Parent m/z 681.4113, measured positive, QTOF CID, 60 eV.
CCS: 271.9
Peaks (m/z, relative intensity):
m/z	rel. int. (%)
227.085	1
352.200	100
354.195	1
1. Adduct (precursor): [2M+Na]+
2. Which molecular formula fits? C19H27N3O2
3. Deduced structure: CC1CC(C)CN(CC(=O)Nc2cccc(N3CCCC3=O)c2)C1
